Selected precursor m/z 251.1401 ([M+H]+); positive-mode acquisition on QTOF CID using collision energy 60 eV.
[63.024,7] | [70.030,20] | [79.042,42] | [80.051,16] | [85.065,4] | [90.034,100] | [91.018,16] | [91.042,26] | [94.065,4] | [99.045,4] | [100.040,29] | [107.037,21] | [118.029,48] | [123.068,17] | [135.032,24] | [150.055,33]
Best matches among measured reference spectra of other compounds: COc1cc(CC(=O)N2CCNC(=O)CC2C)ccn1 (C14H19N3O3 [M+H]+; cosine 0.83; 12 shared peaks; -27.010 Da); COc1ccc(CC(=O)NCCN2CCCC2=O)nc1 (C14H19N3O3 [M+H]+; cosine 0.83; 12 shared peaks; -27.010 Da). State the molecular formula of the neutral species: C13H18N2O3. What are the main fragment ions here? 150.055 C8H8NO2+, 135.032 C7H5NO2+, 118.029 C7H4NO+, 107.037 C6H5NO+, 100.040 C4H6NO2+, 91.042 C6H5N+, 90.034 C6H4N+, 79.042 C5H5N+. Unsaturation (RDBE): 6. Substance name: 2-(5-methoxypyridin-2-yl)-1-[(3R)-3-methoxypyrrolidin-1-yl]ethan-1-one. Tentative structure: COc1ccc(CC(=O)N2CCC(OC)C2)nc1.
